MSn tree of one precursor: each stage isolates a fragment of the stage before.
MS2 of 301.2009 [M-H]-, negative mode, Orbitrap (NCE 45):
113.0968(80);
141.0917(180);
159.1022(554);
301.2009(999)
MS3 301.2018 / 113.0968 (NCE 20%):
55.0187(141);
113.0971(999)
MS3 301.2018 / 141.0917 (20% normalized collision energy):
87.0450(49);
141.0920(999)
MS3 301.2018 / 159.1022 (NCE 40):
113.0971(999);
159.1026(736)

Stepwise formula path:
C16H29O5-, minus C9H16O4 gives C7H13O-
C16H29O5-, minus C8H16O3 gives C8H13O2-
C16H29O5-, minus C8H14O2 gives C8H15O3-
MolecularFormula: C16H30O5. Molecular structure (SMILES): CC(C)(CCCCOCCCCC(C)(C)C(=O)O)C(=O)O. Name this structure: Gemcabene.
